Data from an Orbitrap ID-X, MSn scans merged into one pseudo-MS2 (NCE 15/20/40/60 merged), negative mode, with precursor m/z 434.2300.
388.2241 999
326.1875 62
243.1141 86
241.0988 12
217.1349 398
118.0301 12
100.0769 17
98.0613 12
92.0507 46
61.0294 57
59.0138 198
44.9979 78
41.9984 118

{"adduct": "[M+HCOO]-", "neutral_mass": "389.2315", "formula": "C21H31N3O4", "neutral_losses": "CH2O2 (formic acid from the adduct) to 388.2241", "rdbe": "8", "groups": "amide, alcohol, urea, benzene ring, piperidine", "smiles": "c1cc(NC(=O)N2CCC(OCCO)CC2)ccc1C(=O)N1CCCCCC1"}
